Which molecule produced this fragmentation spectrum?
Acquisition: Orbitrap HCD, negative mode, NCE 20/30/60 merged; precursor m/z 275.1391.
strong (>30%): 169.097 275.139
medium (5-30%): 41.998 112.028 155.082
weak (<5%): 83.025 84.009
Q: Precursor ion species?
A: [M-H]-
Q: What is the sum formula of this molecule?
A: C15H20N2O3
Q: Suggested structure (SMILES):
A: CC(C)CC1NC(=O)C(Cc2ccc(O)cc2)NC1=O
Q: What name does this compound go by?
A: cyclo(L-Tyr-L-Leu)
